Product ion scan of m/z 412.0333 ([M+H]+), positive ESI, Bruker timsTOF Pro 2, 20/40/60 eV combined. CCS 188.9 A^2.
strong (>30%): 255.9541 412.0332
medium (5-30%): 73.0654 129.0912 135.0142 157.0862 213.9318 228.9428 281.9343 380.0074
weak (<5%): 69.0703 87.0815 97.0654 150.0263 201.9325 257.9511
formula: C16H18BrN3O3S
smiles: CC(C)(CC(=O)Nc1nc(-c2ccc(Br)cn2)cs1)CC(=O)OC
